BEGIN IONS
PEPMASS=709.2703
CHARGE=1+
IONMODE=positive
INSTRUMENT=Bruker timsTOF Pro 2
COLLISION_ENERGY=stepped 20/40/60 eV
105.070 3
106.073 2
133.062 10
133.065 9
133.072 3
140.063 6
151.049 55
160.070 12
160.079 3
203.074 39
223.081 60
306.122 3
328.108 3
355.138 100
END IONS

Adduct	[2M+H]+
Formula	C16H17F3N4O2
Groups	urea; benzene ring; pyrazole; trifluoromethyl
Smiles	CC1Oc2ccccc2C1NC(=O)NCc1cn(C)nc1C(F)(F)F
